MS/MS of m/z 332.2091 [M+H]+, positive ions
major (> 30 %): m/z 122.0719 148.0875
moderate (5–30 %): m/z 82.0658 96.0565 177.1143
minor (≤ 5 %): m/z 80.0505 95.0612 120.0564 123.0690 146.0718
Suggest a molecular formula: C17H25N5O2
Substructures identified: amide; tertiary amine; piperazine; morpholine
Structure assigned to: 1-(3-cyclopropylmorpholin-4-yl)-2-[4-(pyridazin-3-yl)piperazin-1-yl]ethan-1-one
Best-matching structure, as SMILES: O=C(CN1CCN(c2cccnn2)CC1)N1CCOCC1C1CC1
Instrument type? Bruker timsTOF Pro 2
Collision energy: 40 eV
CCS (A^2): 183.4
